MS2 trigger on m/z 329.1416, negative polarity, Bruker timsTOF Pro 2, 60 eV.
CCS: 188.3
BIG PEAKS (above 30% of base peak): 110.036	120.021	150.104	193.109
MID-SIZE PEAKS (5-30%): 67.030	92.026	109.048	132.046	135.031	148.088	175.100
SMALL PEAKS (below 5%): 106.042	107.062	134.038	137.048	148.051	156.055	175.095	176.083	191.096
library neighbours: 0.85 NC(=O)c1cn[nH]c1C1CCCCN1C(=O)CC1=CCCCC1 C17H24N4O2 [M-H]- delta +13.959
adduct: [M-H]-
formula: C17H19FN4O2
smiles: NC(=O)c1cn[nH]c1C1CCCCN1C(=O)Cc1ccccc1F
